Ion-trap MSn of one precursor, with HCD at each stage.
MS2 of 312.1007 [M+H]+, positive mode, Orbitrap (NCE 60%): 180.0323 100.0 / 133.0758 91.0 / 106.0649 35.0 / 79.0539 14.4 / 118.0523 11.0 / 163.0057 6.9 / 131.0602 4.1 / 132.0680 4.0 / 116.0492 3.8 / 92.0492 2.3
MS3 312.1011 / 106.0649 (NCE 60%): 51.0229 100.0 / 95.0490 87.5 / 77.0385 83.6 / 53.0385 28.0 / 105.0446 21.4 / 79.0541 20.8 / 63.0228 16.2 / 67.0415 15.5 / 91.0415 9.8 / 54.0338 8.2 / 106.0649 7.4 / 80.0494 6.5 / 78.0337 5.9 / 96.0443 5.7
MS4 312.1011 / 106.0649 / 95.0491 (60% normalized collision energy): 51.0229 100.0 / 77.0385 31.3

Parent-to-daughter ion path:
C16H15ClN5+, minus C9H7ClN4 gives C7H8N+
Q: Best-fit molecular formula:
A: C16H14ClN5
Q: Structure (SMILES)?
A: Clc1ccc2ncnc(N3C4CCC3c3cn[nH]c3C4)c2c1
